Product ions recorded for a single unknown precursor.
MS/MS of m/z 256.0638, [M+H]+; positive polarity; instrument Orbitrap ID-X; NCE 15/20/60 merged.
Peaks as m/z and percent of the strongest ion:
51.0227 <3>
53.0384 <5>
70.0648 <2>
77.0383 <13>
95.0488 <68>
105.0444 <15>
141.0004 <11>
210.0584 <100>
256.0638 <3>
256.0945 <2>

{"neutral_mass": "255.0565", "fragments": "210.0584 C10H12NO2S+, 141.0004 C6H5O2S+, 77.0383 C6H5+", "neutral_losses": "CH2O2 (formic acid (or H2O + CO)) to 210.0584", "diagnostic_ions": "77.0383 = phenyl, 70.0648 = pyrrolinium (proline/pyrrolidine immonium)", "formula": "C11H13NO4S", "rdbe": "6", "smiles": "O=C(O)C1CCCN1S(=O)(=O)c1ccccc1"}
